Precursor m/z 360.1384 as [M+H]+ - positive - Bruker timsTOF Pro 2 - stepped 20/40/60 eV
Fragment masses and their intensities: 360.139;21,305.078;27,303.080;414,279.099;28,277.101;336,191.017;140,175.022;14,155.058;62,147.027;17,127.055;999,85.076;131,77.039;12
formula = C18H21N3O3S
name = N-cyclopropyl-4-(naphthalene-2-sulfonyl)piperazine-1-carboxamide
smiles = O=C(NC1CC1)N1CCN(S(=O)(=O)c2ccc3ccccc3c2)CC1
